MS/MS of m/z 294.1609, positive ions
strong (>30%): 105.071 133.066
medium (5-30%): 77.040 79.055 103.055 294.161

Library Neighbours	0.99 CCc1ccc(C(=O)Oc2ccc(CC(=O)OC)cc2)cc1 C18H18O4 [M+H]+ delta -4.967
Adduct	[M+H]+
Neutral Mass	293.1528
Candidate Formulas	C18H19N3O (+2.8 ppm), C12H21F2N3O3 (-5.0 ppm), C13H19F4N3 (+7.2 ppm), C14H25ClFNO2 (-7.4 ppm); 15 CHNOPSFCl formulas within 10 ppm
Formula	C18H19N3O
Precursor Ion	C18H20N3O+
Fragments	133.066 C9H9O+; 105.071 C8H9+; 103.055 C8H7+; 77.040 C6H5+
Diagnostic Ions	77.040 = phenyl
Smiles	Cc1ccc(C(=O)N(CCC#N)Cc2ccccn2)cc1C
Instrument	Bruker timsTOF Pro 2
Collision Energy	stepped 20/40/60 eV
Ccs	170.7
